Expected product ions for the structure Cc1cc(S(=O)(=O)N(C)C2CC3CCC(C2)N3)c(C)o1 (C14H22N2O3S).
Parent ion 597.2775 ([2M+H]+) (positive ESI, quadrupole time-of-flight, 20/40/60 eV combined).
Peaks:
84.0811 24 C5H10N+
282.1154 3 C14H20NO3S+
299.1421 100 C14H23N2O3S+
CCS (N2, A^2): 244.2
